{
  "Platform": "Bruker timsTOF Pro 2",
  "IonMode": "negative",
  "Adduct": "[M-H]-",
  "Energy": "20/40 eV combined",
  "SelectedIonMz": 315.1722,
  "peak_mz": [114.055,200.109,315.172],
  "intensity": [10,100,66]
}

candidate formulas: C9H26FN6O3P (+2.1 ppm), C18H24N2O3 (+2.5 ppm), C13H22F2N6O (-9.0 ppm); 24 CHNOPSFCl formulas within 10 ppm
formula: C18H24N2O3
smiles: O=C(Nc1ccc(CC(=O)NC(CC)CO)cc1)C1CC=CC1
